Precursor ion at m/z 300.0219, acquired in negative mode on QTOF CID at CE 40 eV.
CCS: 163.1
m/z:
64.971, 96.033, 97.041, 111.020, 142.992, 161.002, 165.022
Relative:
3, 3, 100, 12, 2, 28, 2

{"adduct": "[M-H]-", "formula": "C11H12ClN3O3S", "smiles": "Cc1onc(N)c1S(=O)(=O)NCc1ccccc1Cl"}
